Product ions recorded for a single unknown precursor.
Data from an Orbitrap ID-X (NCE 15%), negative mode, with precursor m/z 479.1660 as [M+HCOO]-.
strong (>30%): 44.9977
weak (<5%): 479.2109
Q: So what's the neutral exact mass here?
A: 434.1676
Q: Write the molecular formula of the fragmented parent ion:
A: C23H28FN2O6S-
Q: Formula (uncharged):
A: C22H27FN2O4S
Q: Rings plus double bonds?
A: 10
Q: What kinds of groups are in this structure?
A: amide, alcohol, sulfonamide, benzene ring, piperidine, aryl fluoride
Q: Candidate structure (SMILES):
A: CCN(C)C(=O)c1cccc(S(=O)(=O)N2CCC(O)(Cc3ccccc3F)CC2)c1
